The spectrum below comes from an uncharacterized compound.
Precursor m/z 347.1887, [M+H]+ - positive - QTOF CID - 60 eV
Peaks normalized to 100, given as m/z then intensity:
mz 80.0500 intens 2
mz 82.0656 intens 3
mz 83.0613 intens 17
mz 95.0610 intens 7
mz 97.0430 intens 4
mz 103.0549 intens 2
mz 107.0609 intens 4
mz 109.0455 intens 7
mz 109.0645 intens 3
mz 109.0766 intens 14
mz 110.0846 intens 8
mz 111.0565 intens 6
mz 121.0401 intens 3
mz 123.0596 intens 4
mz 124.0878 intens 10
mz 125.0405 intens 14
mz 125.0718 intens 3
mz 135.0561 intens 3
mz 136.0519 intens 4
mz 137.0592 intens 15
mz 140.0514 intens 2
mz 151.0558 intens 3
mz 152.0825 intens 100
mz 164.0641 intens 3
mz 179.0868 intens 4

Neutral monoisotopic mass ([M+H]+): 347.1887 - 1.0073 = 346.1814 Da
We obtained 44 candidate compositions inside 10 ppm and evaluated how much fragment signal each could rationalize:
C15H24F2N4O3 -0.6 ppm, 98%
C18H23FN4O2 +2.7 ppm, 100%
C18H26N4OS -3.8 ppm, 100%
C11H20F2N10O +7.1 ppm, 99%
Fragments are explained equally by C18H23FN4O2 and C18H26N4OS; identified formula C18H23FN4O2 (+2.7 ppm, RDBE 9).
Assigned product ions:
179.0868 C11H12FO+, loss of C7H12N4O
125.0405 C7H6FO+, loss of C11H18N4O
123.0596 C8H8F+, loss of C10H16N4O2
110.0846 C6H10N2+, loss of C12H14FN2O2
109.0455 C7H6F+, loss of C11H18N4O2; fluorobenzyl
Structural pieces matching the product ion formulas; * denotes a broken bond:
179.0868 *C1CC(C)(C)Oc2cc(F)ccc21
110.0846 *c1c(C)nn(C)c1C
Match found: C18H23FN4O2 / Cc1nn(C)c(C)c1NC(=O)NC1CC(C)(C)Oc2cc(F)ccc21
